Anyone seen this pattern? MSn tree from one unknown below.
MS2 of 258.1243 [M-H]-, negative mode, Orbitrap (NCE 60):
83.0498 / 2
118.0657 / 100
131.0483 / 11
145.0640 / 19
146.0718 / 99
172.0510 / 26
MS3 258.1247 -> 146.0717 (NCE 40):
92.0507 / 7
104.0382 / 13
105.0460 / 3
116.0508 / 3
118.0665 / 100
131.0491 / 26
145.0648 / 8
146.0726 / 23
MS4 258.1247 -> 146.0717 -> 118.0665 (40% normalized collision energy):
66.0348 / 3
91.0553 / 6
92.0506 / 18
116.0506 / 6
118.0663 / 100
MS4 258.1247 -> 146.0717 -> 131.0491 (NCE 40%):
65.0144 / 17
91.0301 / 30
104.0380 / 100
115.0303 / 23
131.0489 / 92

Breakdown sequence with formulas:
C14H16N3O2- -(C6H8O2)-> C8H8N3- -(N2)-> C8H8N-
C14H16N3O2- -(C6H8O2)-> C8H8N3- -(CH3)-> C7H5N3-
FORMULA	C14H17N3O2
SMILES	Cc1[nH]nc2cc(NC(=O)C3CCOCC3)ccc12
